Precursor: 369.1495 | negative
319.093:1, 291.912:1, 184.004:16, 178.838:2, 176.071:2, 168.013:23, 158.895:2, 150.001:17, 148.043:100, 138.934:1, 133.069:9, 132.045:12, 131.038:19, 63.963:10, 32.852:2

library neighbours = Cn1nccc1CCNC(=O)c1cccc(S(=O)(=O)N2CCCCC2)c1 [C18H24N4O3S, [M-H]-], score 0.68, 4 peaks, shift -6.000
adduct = [M+HCOO]-
formula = C16H24N2O3S
groups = amide, sulfonamide, benzene ring, piperidine
name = N-{[3-(piperidine-1-sulfonyl)phenyl]methyl}butanamide
smiles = CCCC(=O)NCc1cccc(S(=O)(=O)N2CCCCC2)c1
instrument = Bruker timsTOF Pro 2
collision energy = 60 eV
ccs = 184.4
